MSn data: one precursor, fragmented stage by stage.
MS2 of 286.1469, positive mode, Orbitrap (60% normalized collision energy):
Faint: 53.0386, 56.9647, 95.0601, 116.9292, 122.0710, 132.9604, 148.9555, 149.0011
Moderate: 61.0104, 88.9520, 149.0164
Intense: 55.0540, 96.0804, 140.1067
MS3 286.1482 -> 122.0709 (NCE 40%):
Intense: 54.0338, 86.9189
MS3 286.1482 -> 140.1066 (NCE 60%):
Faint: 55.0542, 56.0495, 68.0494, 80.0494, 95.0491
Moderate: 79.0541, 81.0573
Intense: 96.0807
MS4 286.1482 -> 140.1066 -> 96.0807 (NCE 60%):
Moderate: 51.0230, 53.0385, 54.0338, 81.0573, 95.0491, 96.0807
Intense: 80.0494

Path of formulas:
C14H24NO3S+ -(C6H10O2S)-> C8H14NO+ -(C2H4O)-> C6H10N+
Adduct: [M+H-H2O]+
Formula: C14H25NO4S
Smiles: O=C(O)CCC1CCCN(S(=O)(=O)CCC2CCC2)C1
